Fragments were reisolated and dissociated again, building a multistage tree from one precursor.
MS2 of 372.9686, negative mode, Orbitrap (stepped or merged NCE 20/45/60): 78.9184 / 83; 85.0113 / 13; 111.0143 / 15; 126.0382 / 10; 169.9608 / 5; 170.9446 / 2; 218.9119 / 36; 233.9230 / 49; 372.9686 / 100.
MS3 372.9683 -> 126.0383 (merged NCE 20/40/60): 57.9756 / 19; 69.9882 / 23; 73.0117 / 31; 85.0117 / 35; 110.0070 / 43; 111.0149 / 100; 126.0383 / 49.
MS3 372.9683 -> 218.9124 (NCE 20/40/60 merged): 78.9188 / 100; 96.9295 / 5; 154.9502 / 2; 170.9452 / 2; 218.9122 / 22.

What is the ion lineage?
C13H14BrN2O2S2- -(C7H6BrNO2S)-> C6H8NS-
C13H14BrN2O2S2- -(C7H10N2S)-> C6H4BrO2S-
adduct: [M-H]-
formula: C13H15BrN2O2S2
smiles: Cc1nc(C)c(CCNS(=O)(=O)c2ccc(Br)cc2)s1
